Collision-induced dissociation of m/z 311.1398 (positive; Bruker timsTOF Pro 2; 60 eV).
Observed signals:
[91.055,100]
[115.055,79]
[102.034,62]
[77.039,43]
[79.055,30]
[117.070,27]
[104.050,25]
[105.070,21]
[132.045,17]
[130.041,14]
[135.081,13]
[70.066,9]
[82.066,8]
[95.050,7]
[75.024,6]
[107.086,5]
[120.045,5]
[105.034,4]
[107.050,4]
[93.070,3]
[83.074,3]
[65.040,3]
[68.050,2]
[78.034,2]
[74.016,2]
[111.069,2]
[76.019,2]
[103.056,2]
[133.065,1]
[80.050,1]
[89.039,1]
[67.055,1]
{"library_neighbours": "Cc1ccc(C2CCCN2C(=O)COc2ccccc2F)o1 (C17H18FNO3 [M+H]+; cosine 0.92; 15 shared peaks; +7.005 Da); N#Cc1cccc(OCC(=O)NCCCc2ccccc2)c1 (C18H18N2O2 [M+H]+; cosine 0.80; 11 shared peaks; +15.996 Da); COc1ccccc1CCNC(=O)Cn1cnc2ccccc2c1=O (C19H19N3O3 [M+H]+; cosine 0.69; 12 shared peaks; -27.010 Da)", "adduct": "[M+H]+", "candidate_formulas": "C10H20ClFN6O2 (+1.6 ppm), C9H20FN6O3P (+2.2 ppm), C18H18N2O3 (+2.5 ppm), C12H20F2N2O5 (-4.9 ppm), C13H27ClN2S2 (+6.8 ppm); 39 CHNOPSFCl formulas within 10 ppm", "formula": "C18H18N2O3", "smiles": "Cc1ccc(C2CCCN2C(=O)COc2ccccc2C#N)o1"}
